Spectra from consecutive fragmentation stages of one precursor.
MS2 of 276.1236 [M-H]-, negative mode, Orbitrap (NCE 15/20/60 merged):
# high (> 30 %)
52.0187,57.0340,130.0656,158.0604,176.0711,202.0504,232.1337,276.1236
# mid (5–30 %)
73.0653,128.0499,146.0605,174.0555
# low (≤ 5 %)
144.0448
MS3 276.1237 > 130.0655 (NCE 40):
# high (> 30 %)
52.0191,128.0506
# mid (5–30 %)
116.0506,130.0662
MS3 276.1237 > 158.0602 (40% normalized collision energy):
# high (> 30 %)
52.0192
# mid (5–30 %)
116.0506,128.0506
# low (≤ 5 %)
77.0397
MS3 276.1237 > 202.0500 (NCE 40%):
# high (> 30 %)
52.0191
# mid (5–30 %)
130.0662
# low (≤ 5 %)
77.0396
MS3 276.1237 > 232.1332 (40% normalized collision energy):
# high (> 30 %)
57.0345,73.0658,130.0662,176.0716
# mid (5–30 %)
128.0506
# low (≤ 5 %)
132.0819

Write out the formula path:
C15H18NO4- -(C6H10O4)-> C9H8N-
C15H18NO4- -(C5H10O3)-> C10H8NO-
C15H18NO4- -(C4H10O)-> C11H8NO3-
C15H18NO4- -(CO2)-> C14H18NO2-
Write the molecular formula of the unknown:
C15H19NO4
Which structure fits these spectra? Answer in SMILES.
CC(C)(C)OC(=O)N1c2ccccc2CCC1C(=O)O
